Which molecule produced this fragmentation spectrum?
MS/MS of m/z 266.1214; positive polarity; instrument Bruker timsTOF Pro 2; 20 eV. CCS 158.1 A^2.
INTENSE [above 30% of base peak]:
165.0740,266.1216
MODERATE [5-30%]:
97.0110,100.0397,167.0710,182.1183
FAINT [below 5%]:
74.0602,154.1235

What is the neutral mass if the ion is [M+H]+? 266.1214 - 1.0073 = 265.1141 Da.
Tolerance 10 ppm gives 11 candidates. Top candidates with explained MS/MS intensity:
C14H19NO2S +1.8 ppm, 96%
C11H20FNO3S -2.5 ppm, 22%
C7H16FN7OS +7.6 ppm, 93%
Note: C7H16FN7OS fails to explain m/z 154.1235, but C14H19NO2S accounts for it as C9H16NO+.
Formula C14H19NO2S matches the most product ion signal (+1.8 ppm, 6 rings plus double bonds).
Reading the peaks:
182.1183 C10H16NO2+, loss of C4H4S
165.0740 C10H13S+, loss of C4H7NO2
100.0397 C4H6NO2+, loss of C10H14S
97.0110 C5H5S+, loss of C9H15NO2
Cleavage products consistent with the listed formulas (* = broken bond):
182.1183 *C1(C(=O)N2CC(O)C2)CCCCC1
165.0740 *C1(c2cccs2)CCCCC1
100.0397 *C(=O)N1CC(O)C1
Best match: C1(O)CN(C(=O)C2(c3cccs3)CCCCC2)C1 [C14H19NO2S]
